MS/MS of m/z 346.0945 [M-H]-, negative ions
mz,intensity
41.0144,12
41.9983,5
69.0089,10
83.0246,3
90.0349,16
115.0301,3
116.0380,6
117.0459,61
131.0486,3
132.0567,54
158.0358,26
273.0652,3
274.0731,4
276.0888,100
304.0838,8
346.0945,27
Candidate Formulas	C18H13N5O3 (-0.2 ppm), C10H14F5N5O3 (+0.3 ppm), C18H21NO2S2 (+1.2 ppm), C10H23ClN3O6P (+1.4 ppm); 40 CHNOPSFCl formulas within 5 ppm
Formula	C18H13N5O3
Fragments	158.0358 C8H4N3O-, 132.0567 C7H6N3-, 117.0459 C7H5N2-, 90.0349 C6H4N-, 41.0144 CHN2-
Smiles	c1cc(-c2ncon2)ccc1C(=O)Nc1cccc(-c2noc(C)n2)c1
Instrument	Orbitrap ID-X, MSn scans merged into one pseudo-MS2
Collision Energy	merged NCE 20/30/40/60
